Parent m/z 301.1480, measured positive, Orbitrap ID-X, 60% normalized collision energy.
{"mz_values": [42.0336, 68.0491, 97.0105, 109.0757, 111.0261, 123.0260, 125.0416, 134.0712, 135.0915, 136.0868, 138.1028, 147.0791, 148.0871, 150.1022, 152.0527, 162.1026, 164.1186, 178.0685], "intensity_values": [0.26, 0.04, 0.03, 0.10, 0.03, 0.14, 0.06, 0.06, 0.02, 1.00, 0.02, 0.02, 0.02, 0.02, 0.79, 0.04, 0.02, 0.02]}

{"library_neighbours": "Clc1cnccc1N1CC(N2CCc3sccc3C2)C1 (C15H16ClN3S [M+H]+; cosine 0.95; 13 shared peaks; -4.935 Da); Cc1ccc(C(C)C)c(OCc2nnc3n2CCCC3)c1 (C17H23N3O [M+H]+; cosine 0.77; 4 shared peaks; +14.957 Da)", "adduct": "[M+H]+", "neutral_mass": "300.1409", "formula": "C16H20N4S", "precursor_ion": "C16H21N4S+", "smiles": "N1(C2CN(c3ncnc(C)c3C)C2)CCc2sccc2C1"}
